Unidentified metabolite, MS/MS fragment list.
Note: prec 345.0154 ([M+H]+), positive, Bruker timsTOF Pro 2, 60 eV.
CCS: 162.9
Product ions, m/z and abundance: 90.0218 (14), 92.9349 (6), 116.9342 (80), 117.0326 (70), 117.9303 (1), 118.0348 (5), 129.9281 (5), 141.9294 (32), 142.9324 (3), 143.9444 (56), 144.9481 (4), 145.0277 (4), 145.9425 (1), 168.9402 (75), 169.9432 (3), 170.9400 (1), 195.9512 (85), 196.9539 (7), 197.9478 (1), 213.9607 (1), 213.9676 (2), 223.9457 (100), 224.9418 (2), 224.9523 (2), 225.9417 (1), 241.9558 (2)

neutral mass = 344.0084
precursor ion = C12H12BrF2N4O+
fragments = 223.9457 C7H3BrN3O+, 145.0277 C7H3N3O+
formula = C12H11BrF2N4O
rdbe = 8
groups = amide; pyrazole; pyrimidine; aryl bromide
smiles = O=C(c1cc2ncc(Br)cn2n1)N(CC(F)F)C1CC1
